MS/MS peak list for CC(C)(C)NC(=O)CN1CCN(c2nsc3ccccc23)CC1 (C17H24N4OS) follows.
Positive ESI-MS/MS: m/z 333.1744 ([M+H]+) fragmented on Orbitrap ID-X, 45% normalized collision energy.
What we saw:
Large [> 30 %]: 177.0477 [C9H9N2S+]; 232.0901 [C12H14N3S+]
Medium [5–30 %]: 82.0647 [C5H8N+]; 98.0834 [C5H10N2+]; 151.0320 [C7H7N2S+]; 203.0634 [C11H11N2S+]
Small [≤ 5 %]: 70.0647 [C4H8N+]; 97.0756 [C5H9N2+]; 189.0477 [C10H9N2S+]; 215.0637 [C12H11N2S+]; 217.0666 [C11H11N3S+]; 277.1118 [C13H17N4OS+]
